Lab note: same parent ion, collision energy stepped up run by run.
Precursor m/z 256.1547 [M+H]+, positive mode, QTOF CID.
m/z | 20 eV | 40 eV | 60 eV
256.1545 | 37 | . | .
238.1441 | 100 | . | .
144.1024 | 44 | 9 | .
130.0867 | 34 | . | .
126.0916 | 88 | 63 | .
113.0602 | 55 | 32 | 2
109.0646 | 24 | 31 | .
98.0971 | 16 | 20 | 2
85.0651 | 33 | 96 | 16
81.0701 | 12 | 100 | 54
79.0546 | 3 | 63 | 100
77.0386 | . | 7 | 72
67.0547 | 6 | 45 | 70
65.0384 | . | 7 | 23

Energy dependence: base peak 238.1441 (C13H20NO3+) at low CE -> 79.0546 (C6H7+) at high CE.
1. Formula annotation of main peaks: 238.1441 C13H20NO3+; 144.1024 C7H14NO2+; 130.0867 C6H12NO2+; 126.0916 C7H12NO+; 113.0602 C6H9O2+; 109.0646 C7H9O+; 98.0971 C6H12N+; 85.0651 C5H9O+
2. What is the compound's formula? C13H21NO4
3. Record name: 2-(cyclopropylmethyl)-3-[(oxan-3-yl)formamido]propanoic acid
4. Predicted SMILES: C1OCCCC1C(=O)NCC(CC1CC1)C(=O)O
